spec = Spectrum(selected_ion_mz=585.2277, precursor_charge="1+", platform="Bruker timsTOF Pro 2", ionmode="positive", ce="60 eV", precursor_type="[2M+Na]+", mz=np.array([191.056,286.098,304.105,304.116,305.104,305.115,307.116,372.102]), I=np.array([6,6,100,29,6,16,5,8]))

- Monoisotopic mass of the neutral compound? 281.1198
- Chemical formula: C13H19N3O2S
- Formula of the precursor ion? C26H38N6NaO4S2+
- Fragment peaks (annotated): 286.098 C13H17N3NaOS+
- Degree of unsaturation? 6
